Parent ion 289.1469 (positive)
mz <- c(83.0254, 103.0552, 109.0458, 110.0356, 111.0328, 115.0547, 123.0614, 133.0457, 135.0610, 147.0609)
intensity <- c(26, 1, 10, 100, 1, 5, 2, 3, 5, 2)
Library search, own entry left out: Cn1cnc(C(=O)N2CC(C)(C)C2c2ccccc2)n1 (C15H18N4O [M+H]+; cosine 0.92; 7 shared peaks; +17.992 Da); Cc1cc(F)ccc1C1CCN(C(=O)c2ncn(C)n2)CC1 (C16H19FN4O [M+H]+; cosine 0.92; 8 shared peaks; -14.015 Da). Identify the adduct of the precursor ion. [M+H]+. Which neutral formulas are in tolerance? C12H18F2N4O2 (-0.6 ppm), C15H17FN4O (+3.4 ppm), C16H26Cl2 (-5.3 ppm), C14H21FO5 (+8.1 ppm), C8H14F2N10 (+8.8 ppm); 22 CHNOPSFCl formulas within 10 ppm. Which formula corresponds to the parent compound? C15H17FN4O. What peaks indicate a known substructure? 109.0458 = fluorobenzyl. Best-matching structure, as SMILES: Fc1ccccc1C1CCN(C(=O)c2ncn(C)n2)CC1. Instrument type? Bruker timsTOF Pro 2. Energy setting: 60 eV.
